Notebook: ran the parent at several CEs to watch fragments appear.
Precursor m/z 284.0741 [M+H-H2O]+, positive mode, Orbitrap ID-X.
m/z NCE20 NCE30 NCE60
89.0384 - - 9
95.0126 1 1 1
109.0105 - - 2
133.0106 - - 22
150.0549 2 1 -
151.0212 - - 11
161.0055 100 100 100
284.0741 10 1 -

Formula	C16H15NO3S
Smiles	c1cccc2sc(C(=O)NCC(C)(O)c3ccco3)cc12
